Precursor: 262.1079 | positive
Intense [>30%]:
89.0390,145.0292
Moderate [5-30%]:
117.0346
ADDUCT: [M+H]+
FORMULA: C14H15NO4
FRAGMENTS: 145.0292 C9H5O2+, 117.0346 C8H5O+, 89.0390 C7H5+
SMILES: O=C(c1coc2ccccc12)N1CC(O)CC1CO
INSTRUMENT: Bruker timsTOF Pro 2
COLLISION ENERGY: 60 eV
CCS: 157.8
